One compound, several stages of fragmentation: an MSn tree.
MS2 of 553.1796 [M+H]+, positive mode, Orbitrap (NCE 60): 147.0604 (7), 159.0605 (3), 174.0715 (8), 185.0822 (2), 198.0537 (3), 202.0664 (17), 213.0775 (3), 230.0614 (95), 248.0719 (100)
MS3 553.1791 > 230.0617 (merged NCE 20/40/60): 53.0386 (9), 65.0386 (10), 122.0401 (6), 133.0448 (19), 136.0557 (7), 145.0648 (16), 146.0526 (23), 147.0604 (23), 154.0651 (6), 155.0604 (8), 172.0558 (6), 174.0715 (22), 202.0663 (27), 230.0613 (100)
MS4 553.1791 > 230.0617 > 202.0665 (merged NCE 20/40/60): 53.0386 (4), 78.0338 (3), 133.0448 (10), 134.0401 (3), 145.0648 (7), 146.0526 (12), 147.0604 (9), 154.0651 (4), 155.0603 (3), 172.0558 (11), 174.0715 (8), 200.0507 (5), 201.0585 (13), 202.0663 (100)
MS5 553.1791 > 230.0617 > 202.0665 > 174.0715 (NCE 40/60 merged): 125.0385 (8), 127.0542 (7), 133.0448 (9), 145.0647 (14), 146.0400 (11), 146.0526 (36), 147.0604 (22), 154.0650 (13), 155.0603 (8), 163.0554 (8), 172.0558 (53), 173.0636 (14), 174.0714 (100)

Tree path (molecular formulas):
C30H23F2N6O3+ -(C17H14FN5O)-> C13H9FNO2+ -(CO)-> C12H9FNO+ -(CO)-> C11H9FN+
- Best-fit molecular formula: C30H22F2N6O3
- Give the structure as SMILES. Cc1ccc(C(=O)Nc2ccc(Oc3cc4cnn(C)c4cc3-c3cn[nH]c3)c(F)c2)c(=O)n1-c1ccc(F)cc1
- Structure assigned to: Merestinib
